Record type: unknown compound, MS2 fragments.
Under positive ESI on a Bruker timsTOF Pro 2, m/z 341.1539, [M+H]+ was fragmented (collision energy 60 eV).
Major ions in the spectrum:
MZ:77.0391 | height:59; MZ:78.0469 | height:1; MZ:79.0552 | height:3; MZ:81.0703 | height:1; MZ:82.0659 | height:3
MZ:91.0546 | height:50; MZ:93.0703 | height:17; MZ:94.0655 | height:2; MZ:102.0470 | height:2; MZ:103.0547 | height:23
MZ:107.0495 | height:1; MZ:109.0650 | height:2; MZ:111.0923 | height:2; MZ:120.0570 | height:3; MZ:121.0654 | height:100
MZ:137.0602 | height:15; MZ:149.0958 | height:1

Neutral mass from [M+H]+: 341.1539 - 1.0073 = 340.1466 Da.
61 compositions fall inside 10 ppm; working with C16H24N2O4S (+2.8 ppm; RDBE 6).
Subformula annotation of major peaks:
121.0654 C8H9O+, loss of C8H16N2O3S
103.0547 C8H7+, loss of C8H18N2O4S
93.0703 C7H9+, loss of C9H16N2O4S
91.0546 C7H7+, loss of C9H18N2O4S
82.0659 C5H8N+, loss of C11H17NO4S
77.0391 C6H5+, loss of C10H20N2O4S; phenyl
Confirmed: CCOc1cc(C)c(S(=O)(=O)N2CCC(C(N)=O)CC2)cc1C (C16H24N2O4S).
